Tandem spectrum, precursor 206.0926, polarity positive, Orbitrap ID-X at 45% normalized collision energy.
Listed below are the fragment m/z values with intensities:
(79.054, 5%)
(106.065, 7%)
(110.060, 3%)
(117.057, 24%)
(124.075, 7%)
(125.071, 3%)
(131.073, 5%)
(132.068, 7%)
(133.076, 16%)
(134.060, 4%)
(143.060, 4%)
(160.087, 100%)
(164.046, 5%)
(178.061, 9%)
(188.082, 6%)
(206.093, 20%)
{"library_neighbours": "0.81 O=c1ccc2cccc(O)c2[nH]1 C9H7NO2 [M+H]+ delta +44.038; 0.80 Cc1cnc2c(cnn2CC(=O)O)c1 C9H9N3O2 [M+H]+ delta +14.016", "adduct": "[M+H]+", "candidate_formulas": "C10H11N3O2 (+1.0 ppm), C7H12FN3O3 (-4.6 ppm)", "formula": "C10H11N3O2", "fragments": "188.082 C10H10N3O+, 178.061 C8H8N3O2+, 160.087 C9H10N3+", "smiles": "Cc1cnc2c(c1)c(C)nn2CC(=O)O"}
